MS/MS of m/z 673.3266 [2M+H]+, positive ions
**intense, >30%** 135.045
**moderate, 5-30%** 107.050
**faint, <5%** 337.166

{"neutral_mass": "336.1586", "formula": "C19H20N4O2", "fragments": "337.166 C19H21N4O2+, 135.045 C8H7O2+, 107.050 C7H7O+", "groups": "amide, methoxy, nitrile, benzene ring, pyridine", "smiles": "n1cc(N2CCCN(C(=O)c3cccc(OC)c3)CC2)ccc1C#N", "instrument": "Bruker timsTOF Pro 2", "collision_energy": "60 eV", "ccs": "246.8"}
